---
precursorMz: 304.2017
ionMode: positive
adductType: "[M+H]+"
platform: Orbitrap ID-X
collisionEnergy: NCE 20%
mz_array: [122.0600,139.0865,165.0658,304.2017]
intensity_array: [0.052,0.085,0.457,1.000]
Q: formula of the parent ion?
C17H26N3O2+
Loss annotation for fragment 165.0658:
C9H17N
Determine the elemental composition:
C17H25N3O2
What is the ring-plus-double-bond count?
7
Which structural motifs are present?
methoxy, urea, pyridine
Translate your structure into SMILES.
COc1ccncc1CNC(=O)NC1CC1C1CCCCC1
